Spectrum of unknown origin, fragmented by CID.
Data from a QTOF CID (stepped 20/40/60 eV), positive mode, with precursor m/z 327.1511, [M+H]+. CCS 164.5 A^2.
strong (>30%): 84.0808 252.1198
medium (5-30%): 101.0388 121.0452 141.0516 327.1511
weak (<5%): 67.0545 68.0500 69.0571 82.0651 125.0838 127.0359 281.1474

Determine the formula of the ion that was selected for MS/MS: C16H21F2N2O3+
What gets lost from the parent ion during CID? C2H5NO2 (glycine) to 252.1198
So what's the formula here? C16H20F2N2O3
Top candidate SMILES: CC1(NCC(=O)O)CCN(C(=O)CCc2cc(F)ccc2F)C1
